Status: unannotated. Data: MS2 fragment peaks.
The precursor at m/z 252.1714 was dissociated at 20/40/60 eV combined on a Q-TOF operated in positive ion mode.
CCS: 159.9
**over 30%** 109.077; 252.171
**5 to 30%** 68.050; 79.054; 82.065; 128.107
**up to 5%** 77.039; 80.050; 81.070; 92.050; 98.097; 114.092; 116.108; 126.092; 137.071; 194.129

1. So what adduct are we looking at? [M+H]+
2. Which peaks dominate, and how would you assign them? 128.107 C7H14NO+, 109.077 C6H9N2+, 82.065 C5H8N+, 79.054 C6H7+, 68.050 C4H6N+
3. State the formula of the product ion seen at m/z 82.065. C5H8N+
4. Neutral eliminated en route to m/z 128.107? C6H8N2O
5. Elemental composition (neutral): C13H21N3O2
6. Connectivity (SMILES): Cc1cc(C)n(CC(=O)N2CC(C)OCC2C)n1
7. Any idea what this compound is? 2-(3,5-dimethyl-1H-pyrazol-1-yl)-1-(2,5-dimethylmorpholin-4-yl)ethan-1-one
